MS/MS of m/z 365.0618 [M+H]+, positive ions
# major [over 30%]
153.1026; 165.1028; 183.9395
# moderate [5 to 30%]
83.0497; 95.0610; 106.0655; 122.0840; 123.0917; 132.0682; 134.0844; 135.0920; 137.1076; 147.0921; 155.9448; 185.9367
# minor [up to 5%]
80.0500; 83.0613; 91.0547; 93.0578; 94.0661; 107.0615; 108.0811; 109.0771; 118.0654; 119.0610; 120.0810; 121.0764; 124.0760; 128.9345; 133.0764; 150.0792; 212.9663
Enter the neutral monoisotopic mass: 364.0535. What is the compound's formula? C15H17BrN4O2. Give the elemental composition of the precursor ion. C15H18BrN4O2+. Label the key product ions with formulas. 183.9395 C6H3BrNO+; 165.1028 C9H13N2O+; 153.1026 C8H13N2O+; 147.0921 C9H11N2+; 135.0920 C8H11N2+. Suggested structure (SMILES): Cn1nccc1C1OCCC1CNC(=O)c1ccncc1Br. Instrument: Bruker timsTOF Pro 2. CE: 40 eV. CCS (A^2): 174.1.
